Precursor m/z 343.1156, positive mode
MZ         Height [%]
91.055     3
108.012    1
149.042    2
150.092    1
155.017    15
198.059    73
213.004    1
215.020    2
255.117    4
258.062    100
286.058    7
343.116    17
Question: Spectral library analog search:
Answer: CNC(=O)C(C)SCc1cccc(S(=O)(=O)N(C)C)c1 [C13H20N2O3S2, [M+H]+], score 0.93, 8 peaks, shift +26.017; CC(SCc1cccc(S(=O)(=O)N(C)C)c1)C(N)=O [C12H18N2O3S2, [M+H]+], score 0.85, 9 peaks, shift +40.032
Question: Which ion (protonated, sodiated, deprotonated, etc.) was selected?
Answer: [M+H]+
Question: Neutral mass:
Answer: 342.1072
Question: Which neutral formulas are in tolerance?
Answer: C12H23O9P (+1.0 ppm), C15H22N2O3S2 (+3.3 ppm), C20H22OS2 (-8.4 ppm), C12H24ClFN4S2 (-9.3 ppm); 83 CHNOPSFCl formulas within 10 ppm
Question: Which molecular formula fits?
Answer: C15H22N2O3S2
Question: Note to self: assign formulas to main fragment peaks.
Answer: 286.058 C12H16NO3S2+, 258.062 C11H16NO2S2+, 198.059 C9H12NO2S+, 155.017 C7H7O2S+, 91.055 C7H7+
Question: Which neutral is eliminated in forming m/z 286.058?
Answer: C3H7N
Question: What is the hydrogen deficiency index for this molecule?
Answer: 6
Question: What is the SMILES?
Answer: CC(SCc1cccc(S(=O)(=O)N(C)C)c1)C(=O)NC1CC1
Question: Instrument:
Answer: Bruker timsTOF Pro 2
Question: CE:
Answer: 20 eV
Question: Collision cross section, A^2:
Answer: 170.6
